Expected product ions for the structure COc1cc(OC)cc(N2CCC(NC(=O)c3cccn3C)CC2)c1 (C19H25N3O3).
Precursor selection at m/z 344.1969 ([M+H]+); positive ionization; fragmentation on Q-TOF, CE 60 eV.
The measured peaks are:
+++ above 30% of base peak: 108.0449 [C6H6NO+]
++ 5-30%: 80.0496 [C5H6N+] / 138.0676 / 156.0821 [C11H10N+] / 162.0921 [C10H12NO+] / 166.0871 [C9H12NO2+] / 171.1052 [C12H13N+]
+ below 5%: 122.0366
